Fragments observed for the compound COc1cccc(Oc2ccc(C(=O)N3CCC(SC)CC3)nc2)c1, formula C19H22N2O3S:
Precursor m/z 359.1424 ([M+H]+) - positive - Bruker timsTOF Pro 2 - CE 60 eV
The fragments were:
Intense [over 30%] | 185.048
Moderate [5 to 30%] | 77.038 / 91.055 / 102.047 / 108.057 / 115.055 / 116.053 / 117.070 / 127.054 / 129.058 / 130.042 / 131.050 / 140.050 / 145.065 / 146.064 / 156.045 / 157.053 / 169.053 / 172.076 / 200.071
